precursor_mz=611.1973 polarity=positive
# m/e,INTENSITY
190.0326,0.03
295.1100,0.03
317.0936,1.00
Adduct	[2M+Na]+
Neutral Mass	294.1038
Formula	C14H18N2O3S
Precursor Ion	C28H36N4NaO6S2+
Instrument	Bruker timsTOF Pro 2
Collision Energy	40 eV
Ccs	243.0
